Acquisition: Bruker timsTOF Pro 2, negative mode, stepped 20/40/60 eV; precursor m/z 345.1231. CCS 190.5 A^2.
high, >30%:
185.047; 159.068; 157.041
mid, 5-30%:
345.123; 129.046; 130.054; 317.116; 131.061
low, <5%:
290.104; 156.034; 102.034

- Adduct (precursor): [M-H]-
- Formula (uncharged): C17H14N8O
- Resolved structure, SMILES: O=C(Cc1ccc(-n2cnnn2)cc1)Nc1cc(-c2ccncc2)n[nH]1
